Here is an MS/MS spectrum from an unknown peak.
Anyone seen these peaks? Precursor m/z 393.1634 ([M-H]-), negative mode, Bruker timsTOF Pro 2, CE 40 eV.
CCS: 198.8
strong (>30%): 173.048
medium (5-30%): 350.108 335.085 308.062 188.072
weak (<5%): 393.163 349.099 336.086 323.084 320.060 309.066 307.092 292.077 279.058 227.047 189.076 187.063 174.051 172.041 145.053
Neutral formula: C23H23FN2O3. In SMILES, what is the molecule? COc1cccc2c(=O)c(C)c(C(=O)NC(c3ccc(F)cc3)C3CCC3)[nH]c12.
